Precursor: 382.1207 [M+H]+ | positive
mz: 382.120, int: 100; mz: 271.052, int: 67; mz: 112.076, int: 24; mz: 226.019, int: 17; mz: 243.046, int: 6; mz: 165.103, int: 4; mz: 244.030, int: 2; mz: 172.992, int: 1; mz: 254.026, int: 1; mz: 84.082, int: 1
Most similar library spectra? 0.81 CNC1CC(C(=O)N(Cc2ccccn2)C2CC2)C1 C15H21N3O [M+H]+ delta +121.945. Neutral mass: 381.1123. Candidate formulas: C17H21Cl2N5O (+2.9 ppm), C20H17ClFN5 (-5.8 ppm), C17H26ClF2NS2 (-7.6 ppm); 135 CHNOPSFCl formulas within 10 ppm. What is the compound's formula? C17H21Cl2N5O. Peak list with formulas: 271.052 C11H13Cl2N4+, 112.076 C6H10NO+. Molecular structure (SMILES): O=C(NCc1cn(CCc2cc(Cl)ccc2Cl)nn1)C1CCNCC1. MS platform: Bruker timsTOF Pro 2. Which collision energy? 20 eV. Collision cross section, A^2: 182.6.
